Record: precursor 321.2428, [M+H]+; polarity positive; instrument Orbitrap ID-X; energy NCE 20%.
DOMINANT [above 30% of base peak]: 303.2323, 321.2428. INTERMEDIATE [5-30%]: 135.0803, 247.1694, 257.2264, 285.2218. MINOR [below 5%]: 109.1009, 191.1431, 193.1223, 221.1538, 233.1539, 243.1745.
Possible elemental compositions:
C20H32O3 (+1.2 ppm), C18H34F2S (+1.9 ppm), C14H33N4O2P (+4.4 ppm); 6 CHNOPSFCl formulas within 5 ppm
What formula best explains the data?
C20H32O3
Class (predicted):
Diterpenoids
Name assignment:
DITERPENE DERIV 329
Compound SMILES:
CC1=CC(=O)CC2C1(C)CCC(C)C2(C)CCC(C)CC(=O)O
Anyone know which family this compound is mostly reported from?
Asteraceae
